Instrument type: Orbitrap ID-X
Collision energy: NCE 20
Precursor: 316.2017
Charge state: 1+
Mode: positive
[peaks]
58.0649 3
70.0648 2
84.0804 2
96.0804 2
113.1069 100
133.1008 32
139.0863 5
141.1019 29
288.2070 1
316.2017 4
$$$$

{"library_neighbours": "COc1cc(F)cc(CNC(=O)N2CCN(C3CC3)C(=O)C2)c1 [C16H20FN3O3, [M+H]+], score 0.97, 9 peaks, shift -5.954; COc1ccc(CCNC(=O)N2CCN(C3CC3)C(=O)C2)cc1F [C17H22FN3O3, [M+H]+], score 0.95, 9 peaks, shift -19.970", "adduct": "[M+H]+", "formula": "C18H25N3O2", "fragments": "141.1019 C7H13N2O+, 139.0863 C7H11N2O+, 133.1008 C10H13+, 113.1069 C6H13N2+, 58.0649 C3H8N+", "smiles": "Cc1cccc(C)c1CCNC(=O)N1CCN(C2CC2)C(=O)C1"}
